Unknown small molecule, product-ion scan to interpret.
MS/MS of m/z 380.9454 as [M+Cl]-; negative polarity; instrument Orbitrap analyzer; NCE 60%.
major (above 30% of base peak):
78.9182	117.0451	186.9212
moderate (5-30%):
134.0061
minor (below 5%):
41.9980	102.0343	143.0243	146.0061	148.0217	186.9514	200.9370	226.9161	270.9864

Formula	C15H11BrN2OS
Smiles	N#Cc1ccc(NC(=O)CSc2ccc(Br)cc2)cc1
Name	2-[(4-bromophenyl)sulfanyl]-N-(4-cyanophenyl)acetamide
